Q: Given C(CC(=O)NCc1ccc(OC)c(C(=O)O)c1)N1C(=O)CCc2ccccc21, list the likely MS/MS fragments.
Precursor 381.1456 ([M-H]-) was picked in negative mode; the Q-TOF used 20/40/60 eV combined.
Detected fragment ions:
+++ (over 30%): 146.061 337.154. ++ (5 to 30%): 144.046 381.148. + (up to 5%): 190.088 314.052.
CCS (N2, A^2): 192.2
